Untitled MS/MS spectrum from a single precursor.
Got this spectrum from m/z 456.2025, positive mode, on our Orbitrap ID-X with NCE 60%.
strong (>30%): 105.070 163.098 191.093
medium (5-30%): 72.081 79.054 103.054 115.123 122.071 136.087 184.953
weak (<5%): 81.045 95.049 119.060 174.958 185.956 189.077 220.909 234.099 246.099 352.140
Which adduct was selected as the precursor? [M+H]+
What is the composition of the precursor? C26H26N5O3+
The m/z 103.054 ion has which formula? C8H7+
What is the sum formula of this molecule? C26H25N5O3
Tentative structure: Cc1c(C)n2c3c(=O)n(CC(=O)c4ccccc4)c(=O)n(C)c3nc2n1C(C)c1ccccc1
